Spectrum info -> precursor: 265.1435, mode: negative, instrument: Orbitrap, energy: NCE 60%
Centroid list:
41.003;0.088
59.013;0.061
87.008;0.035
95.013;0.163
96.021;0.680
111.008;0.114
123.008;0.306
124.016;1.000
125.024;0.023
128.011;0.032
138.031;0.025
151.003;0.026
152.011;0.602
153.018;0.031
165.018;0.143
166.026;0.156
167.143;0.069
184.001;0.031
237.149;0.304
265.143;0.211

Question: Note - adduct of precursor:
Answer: [M-H]-
Question: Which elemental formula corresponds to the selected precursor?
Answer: C15H21O4-
Question: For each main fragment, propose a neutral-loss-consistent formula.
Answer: 152.011 C7H4O4-, 124.016 C6H4O3-, 96.021 C5H4O2-
Question: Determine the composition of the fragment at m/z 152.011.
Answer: C7H4O4-
Question: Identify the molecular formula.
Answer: C15H22O4
Question: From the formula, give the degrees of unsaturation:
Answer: 5
Question: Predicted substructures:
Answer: ketone, long alkyl chain
Question: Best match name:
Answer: Homoembelin
Question: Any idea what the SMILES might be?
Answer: CCCCCCCCCC1=C(O)C(=O)C=C(O)C1=O
